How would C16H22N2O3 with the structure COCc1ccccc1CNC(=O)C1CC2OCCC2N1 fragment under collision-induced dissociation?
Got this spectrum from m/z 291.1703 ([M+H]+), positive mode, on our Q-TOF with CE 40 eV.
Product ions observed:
77.0388=47 = C6H5+
84.0809=48 = C5H10N+
91.0550=93 = C7H7+
93.0576=31 = C6H7N+
93.0705=116 = C7H9+
94.0658=943 = C6H8N+
95.0498=37 = C6H7O+
103.0548=22 = C8H7+
105.0706=411 = C8H9+
112.0765=999 = C6H10NO+
118.0658=26 = C8H8N+
120.0815=382 = C8H10N+
130.0665=28 = C9H8N+
146.0614=20 = C9H8NO+
148.0764=32 = C9H10NO+
196.1124=27 = C14H14N+
